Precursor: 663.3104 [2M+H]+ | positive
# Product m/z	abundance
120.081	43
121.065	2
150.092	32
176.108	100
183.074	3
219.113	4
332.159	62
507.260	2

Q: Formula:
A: C15H20F3N3O2
Q: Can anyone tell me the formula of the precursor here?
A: C30H41F6N6O4+
Q: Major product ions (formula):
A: 219.113 C12H15N2O2+, 183.074 C6H10F3N2O+, 150.092 C9H12NO+, 120.081 C8H10N+
Q: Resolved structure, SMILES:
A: CCC(=O)Nc1ccc(C(C)NC(=O)NCCC(F)(F)F)cc1
Q: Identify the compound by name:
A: N-[4-(1-{[(3,3,3-trifluoropropyl)carbamoyl]amino}ethyl)phenyl]propanamide
Q: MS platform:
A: Bruker timsTOF Pro 2
Q: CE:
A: stepped 20/40/60 eV
Q: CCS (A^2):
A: 238.8
